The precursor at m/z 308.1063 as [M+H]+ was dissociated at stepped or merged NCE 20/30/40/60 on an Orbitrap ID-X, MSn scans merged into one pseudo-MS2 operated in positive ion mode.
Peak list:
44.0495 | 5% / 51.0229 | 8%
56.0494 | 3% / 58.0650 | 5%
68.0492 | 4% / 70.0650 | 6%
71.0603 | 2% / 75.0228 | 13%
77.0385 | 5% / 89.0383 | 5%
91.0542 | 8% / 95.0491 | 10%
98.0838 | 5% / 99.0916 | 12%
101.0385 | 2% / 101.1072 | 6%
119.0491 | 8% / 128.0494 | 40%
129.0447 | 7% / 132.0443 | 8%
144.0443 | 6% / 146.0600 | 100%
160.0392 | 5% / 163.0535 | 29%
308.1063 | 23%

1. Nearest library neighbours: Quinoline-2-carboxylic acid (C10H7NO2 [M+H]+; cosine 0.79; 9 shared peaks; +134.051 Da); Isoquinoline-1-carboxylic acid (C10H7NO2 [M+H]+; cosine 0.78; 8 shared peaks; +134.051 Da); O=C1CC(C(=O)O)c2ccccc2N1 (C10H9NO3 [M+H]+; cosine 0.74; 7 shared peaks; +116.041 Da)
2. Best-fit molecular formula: C14H17N3O3S
3. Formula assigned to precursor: C14H18N3O3S+
4. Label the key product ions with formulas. 163.0535 C5H11N2O2S+; 146.0600 C9H8NO+; 128.0494 C9H6N+; 99.0916 C5H11N2+; 51.0229 C4H3+
5. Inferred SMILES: C1CNCCN(S(=O)(=O)c2cccc3c(=O)[nH]ccc23)C1
6. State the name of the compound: Hydroxyfasudil
